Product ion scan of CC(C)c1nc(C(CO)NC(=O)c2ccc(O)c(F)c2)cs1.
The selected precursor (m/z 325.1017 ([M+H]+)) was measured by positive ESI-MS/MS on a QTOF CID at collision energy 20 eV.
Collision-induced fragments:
strong (>30%): 170.0641 325.1023
medium (5-30%): 307.0924 308.0807 139.0196
weak (<5%): 156.0462 142.0693 169.0804 187.0912
CCS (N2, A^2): 174.4
